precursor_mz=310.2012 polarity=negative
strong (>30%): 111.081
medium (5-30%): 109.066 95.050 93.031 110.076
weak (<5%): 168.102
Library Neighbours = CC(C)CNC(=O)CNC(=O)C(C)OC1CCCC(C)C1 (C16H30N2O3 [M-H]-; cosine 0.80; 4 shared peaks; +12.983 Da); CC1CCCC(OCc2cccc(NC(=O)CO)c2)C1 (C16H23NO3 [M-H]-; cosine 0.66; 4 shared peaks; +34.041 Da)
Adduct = [M-H]-
Formula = C17H29NO4
Precursor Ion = C17H28NO4-
Rdbe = 4
Smiles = C(CC)(OC1CCCC(C)C1)C(=O)N1CCC(C(=O)O)CC1
Instrument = Bruker timsTOF Pro 2
Collision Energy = 60 eV
Ccs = 195.9
